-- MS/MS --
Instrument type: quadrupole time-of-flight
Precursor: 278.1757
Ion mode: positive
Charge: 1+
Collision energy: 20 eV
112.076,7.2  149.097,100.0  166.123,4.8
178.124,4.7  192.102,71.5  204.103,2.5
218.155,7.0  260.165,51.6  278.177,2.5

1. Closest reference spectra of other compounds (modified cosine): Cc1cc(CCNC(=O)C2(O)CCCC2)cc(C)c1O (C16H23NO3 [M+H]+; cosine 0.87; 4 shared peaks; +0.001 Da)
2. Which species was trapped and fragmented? [M+H]+
3. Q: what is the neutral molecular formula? C16H23NO3
4. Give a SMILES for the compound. Cc1cc(CCNC(=O)CC2(O)CCC2)cc(C)c1O
5. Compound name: N-[2-(4-hydroxy-3,5-dimethylphenyl)ethyl]-2-(1-hydroxycyclobutyl)acetamide
